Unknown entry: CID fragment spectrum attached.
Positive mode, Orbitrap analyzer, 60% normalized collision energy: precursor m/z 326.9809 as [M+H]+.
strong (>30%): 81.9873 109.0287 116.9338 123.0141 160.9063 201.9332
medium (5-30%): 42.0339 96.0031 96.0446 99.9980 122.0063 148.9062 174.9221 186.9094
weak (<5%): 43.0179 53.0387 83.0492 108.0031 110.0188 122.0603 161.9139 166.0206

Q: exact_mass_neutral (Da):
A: 325.9725
Q: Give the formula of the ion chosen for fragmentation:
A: C12H12BrN2O2S+
Q: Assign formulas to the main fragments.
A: 201.9332 C6H5BrNS+, 186.9094 C5H2BrNS+, 160.9063 C4H2BrS+, 123.0141 C6H5NS+, 109.0287 C6H5O2+, 96.0446 C5H6NO+, 81.9873 C4H2S+, 42.0339 C2H4N+
Q: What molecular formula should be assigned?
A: C12H11BrN2O2S
Q: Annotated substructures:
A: amide; furan; thiophene; aryl bromide
Q: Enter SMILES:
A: CC(=NNC(=O)c1ccoc1C)c1ccc(Br)s1
